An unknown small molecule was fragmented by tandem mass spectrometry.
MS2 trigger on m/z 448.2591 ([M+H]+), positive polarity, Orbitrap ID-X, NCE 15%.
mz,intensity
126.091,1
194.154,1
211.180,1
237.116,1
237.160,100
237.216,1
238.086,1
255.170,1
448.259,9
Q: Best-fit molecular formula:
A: C27H33N3O3
Q: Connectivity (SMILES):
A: CC1CCN(C(=O)C2CCN(C(=O)Nc3cccc(-c4ccc5c(c4)CCO5)c3)CC2)CC1
